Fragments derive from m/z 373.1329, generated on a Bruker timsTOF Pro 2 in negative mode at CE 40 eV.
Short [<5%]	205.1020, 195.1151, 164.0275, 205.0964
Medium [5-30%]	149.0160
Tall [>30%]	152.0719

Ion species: [M-H]-
Molecular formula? C20H23ClN2O3
m/z 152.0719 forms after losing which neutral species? C12H12ClNO
Proposed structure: CC(C(=O)NC1CCc2cc(Cl)ccc21)N1C(=O)C2CCCCC2C1=O
